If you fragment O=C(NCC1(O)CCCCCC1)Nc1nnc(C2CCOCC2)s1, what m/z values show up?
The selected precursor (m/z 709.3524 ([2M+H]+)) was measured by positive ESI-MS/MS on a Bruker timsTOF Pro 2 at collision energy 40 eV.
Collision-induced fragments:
ms2 = [(126.1280,40,"C8H16N+"),(144.1385,20,"C8H18NO+"),(212.0498,28),(337.1691,100,"C16H25N4O2S+")]
